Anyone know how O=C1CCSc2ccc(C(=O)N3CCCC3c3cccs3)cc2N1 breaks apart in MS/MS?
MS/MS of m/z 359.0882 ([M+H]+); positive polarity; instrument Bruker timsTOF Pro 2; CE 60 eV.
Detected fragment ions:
{97.012, 29} (C5H5S+)
{117.057, 40} (C8H7N+)
{122.006, 100} (C6H4NS+)
{124.021, 42} (C6H6NS+)
{135.025, 21} (C8H7S+)
{136.022, 25} (C7H6NS+)
{151.022, 29} (C8H7OS+)
{206.028, 62} (C10H8NO2S+)
Ion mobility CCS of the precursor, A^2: 187.2
